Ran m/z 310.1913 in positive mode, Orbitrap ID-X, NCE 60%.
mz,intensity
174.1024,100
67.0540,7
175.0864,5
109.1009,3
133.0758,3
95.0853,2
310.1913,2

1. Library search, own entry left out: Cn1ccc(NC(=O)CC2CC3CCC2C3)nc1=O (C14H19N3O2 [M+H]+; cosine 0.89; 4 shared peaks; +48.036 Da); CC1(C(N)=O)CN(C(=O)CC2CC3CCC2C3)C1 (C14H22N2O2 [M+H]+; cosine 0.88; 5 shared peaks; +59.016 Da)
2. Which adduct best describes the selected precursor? [M+H]+
3. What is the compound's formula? C19H23N3O
4. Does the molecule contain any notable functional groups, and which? amide; benzene ring
5. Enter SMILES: Cc1nc2ccc(NC(=O)CC3CC4CCC3C4)cc2nc1C
